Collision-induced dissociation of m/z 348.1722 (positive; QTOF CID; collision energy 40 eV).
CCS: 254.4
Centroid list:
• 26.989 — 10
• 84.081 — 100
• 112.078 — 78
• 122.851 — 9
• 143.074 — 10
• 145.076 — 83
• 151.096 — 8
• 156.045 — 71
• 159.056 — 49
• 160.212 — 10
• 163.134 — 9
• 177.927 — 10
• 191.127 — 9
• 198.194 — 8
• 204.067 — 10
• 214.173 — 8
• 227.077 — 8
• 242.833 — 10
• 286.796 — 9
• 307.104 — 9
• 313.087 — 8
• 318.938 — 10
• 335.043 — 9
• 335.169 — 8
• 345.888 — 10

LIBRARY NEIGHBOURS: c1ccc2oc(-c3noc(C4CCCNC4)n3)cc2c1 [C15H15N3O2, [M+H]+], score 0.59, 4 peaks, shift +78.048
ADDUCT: [M+H]+
FORMULA: C18H22FN3O3
RDBE: 9
SMILES: CCN1CCCN(C(=O)NC(C)c2cc3cccc(F)c3o2)CC1=O
